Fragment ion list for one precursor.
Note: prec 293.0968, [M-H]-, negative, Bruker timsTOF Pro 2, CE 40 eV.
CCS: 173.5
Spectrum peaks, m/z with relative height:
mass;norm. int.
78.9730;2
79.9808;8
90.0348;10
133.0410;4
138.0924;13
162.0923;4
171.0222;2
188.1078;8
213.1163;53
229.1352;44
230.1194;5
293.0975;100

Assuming [M-H]-, what neutral mass results? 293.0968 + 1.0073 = 294.1041 Da.
Searched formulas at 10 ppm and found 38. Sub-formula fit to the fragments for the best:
C14H18N2O3S +0.9 ppm, 99%
C8H19N6O2PS +4.4 ppm, 97%
C10H17F2N4O2P -5.6 ppm, 63%
Of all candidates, C14H18N2O3S explains the product ions best (+0.9 ppm, RDBE 7).
My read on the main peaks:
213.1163 C14H15NO-, loss of H2NO2S
188.1078 C12H14NO-, loss of C2H3NO2S
138.0924 C8H12NO-, loss of C6H5NO2S
90.0348 C6H4N-, loss of C8H13NO3S
79.9808 H2NO2S-, loss of C14H15NO
These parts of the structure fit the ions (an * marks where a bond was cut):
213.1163 *c1cccc(NC(=O)C23CCC(CC2)C3)c1
138.0924 *NC(=O)C12CCC(CC1)C2
90.0348 *Nc1cccc(*)c1
79.9808 *S(N)(=O)=O
The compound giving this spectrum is N-(3-sulfamoylphenyl)bicyclo[2.2.1]heptane-1-carboxamide, C14H18N2O3S, SMILES NS(=O)(=O)c1cccc(NC(=O)C23CCC(CC2)C3)c1.
